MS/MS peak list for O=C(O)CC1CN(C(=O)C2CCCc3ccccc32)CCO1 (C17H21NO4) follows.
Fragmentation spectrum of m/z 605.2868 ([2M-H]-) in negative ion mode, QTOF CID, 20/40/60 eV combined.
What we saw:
major (above 30% of base peak): 302.1395 [C17H20NO4-]
moderate (5-30%): 131.0863 [C10H11-], 144.0666 [C6H10NO3-]
minor (below 5%): 175.0754 [C11H11O2-]
